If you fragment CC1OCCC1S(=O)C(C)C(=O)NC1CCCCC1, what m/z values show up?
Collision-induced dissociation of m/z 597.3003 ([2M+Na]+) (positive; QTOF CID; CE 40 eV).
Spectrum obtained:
dominant: [310.1448 [C14H25NNaO3S+]]
intermediate: [226.0880 [C9H17NNaO2S+], 176.1029 [C9H15NNaO+]]
minor: [176.1097 [C8H18NOS+], 157.0315 [C7H9O2S+]]
